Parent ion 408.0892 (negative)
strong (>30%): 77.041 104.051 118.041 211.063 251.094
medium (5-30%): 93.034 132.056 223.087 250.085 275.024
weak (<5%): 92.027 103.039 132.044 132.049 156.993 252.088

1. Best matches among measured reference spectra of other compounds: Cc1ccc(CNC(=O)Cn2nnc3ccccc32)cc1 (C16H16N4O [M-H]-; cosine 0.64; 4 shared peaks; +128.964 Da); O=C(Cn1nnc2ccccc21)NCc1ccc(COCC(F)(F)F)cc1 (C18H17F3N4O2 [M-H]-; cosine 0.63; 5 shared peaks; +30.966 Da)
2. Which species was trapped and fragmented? [M-H]-
3. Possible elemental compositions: C12H21Cl2N9OS (-0.5 ppm), C15H21F6NOS2 (-1.0 ppm), C18H15N7O3S (+1.9 ppm), C11H25Cl2N5O5S (+2.8 ppm); 189 CHNOPSFCl formulas within 10 ppm
4. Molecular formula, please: C18H15N7O3S
5. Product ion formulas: 275.024 C11H7N4O3S-, 251.094 C14H11N4O-, 118.041 C6H4N3-, 104.051 C7H6N-, 77.041 C6H5-
6. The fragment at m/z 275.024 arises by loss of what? C7H7N3
7. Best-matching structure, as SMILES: O=C(Cn1nnc2ccccc21)Nc1ccc(S(=O)(=O)Nc2ncccn2)cc1
8. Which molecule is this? 2-(1H-1,2,3-benzotriazol-1-yl)-N-{4-[(pyrimidin-2-yl)sulfamoyl]phenyl}acetamide
9. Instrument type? Bruker timsTOF Pro 2
10. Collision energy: 40 eV
11. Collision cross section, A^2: 196.9
